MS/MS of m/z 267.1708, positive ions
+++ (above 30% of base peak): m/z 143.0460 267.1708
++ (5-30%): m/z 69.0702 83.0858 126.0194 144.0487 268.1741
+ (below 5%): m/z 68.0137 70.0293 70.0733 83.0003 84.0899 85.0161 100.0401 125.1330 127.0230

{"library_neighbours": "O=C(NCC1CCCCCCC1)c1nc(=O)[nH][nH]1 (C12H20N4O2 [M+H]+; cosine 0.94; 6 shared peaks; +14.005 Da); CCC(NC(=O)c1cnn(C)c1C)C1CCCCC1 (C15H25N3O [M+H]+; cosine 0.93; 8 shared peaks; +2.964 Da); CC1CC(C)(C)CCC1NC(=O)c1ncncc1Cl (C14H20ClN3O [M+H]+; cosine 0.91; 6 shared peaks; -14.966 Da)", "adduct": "[M+H]+", "candidate_formulas": "C14H22N2O3 (+1.8 ppm), C11H23FN2O4 (-2.5 ppm), C12H24F2N2S (+2.6 ppm), C13H27ClO3 (-5.1 ppm), C14H25ClF2 (+8.4 ppm); 12 CHNOPSFCl formulas within 10 ppm", "formula": "C14H22N2O3", "smiles": "COc1cc(C(=O)NCC2(C)CCCCCC2)on1", "instrument": "Bruker timsTOF Pro 2", "collision_energy": "stepped 20/40/60 eV", "ccs": "166.5"}
